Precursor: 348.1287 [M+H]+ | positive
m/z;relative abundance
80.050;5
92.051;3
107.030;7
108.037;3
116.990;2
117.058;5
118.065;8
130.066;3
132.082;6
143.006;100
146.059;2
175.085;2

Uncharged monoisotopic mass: 347.1201. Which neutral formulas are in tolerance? C14H20F2N3O3P (+1.1 ppm), C18H19ClFN3O (+3.9 ppm), C14H25Cl2F2NO2 (-4.7 ppm); 70 CHNOPSFCl formulas within 10 ppm. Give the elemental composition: C18H19ClFN3O. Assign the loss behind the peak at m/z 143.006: C11H15N3O. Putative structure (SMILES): CN1C(=O)CC(CNCc2ccc(Cl)c(F)c2)C1c1cccnc1. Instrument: Bruker timsTOF Pro 2. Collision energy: 60 eV.
